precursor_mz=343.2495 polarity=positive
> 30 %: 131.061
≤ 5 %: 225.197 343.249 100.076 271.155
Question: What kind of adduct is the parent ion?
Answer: [M+H]+
Question: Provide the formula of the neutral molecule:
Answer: C20H30N4O
Question: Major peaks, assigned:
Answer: 131.061 C8H7N2+
Question: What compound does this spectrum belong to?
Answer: ({imidazo[1,2-a]pyridin-3-yl}methyl)({1-[(morpholin-4-yl)methyl]cyclohexyl}methyl)amine
Question: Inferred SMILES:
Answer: c1ccn2c(CNCC3(CN4CCOCC4)CCCCC3)cnc2c1
Question: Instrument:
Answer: Bruker timsTOF Pro 2
Question: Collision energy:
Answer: 20 eV
Question: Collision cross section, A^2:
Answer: 179.9
